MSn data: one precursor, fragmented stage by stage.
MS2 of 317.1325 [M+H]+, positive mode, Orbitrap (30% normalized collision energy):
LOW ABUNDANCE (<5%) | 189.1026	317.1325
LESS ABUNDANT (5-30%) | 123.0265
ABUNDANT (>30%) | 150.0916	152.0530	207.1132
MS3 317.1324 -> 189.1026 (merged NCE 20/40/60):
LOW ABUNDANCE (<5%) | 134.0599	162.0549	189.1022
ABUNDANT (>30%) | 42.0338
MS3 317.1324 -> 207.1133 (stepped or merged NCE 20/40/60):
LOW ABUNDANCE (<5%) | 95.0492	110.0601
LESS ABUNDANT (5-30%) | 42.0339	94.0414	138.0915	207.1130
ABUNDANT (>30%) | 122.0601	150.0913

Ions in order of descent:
C17H21N2O2S+ -(C6H8OS)-> C11H13N2O+
C17H21N2O2S+ -(C6H6S)-> C11H15N2O2+
formula: C17H20N2O2S
smiles: CCOc1ccc(NC(=O)CN2CCc3sccc3C2)cc1
